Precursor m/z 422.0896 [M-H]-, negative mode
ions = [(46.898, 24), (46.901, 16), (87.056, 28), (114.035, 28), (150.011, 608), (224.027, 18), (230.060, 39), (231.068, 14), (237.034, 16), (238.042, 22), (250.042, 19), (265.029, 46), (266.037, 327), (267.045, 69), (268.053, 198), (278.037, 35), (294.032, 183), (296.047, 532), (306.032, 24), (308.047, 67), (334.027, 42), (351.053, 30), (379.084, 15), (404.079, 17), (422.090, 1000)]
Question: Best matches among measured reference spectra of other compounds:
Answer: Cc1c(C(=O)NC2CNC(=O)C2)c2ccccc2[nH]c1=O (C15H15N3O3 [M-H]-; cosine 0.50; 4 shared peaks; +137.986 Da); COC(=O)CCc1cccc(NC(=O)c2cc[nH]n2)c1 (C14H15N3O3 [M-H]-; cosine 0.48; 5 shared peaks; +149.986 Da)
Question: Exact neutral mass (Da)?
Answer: 423.0986
Question: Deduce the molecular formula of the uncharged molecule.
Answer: C22H18ClN3O4
Question: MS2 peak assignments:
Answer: 351.053 C19H12ClN2O3-, 230.060 C16H8NO-, 150.011 C8H5ClN-
Question: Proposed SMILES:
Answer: c1c2c(cc3c1C(c1c[nH]c4ccc(Cl)cc14)N1C(=O)CN(C)C(=O)C1C3)OCO2
Question: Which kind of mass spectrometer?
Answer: Orbitrap ID-X, MSn scans merged into one pseudo-MS2
Question: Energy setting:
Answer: merged NCE 20/30/40/60
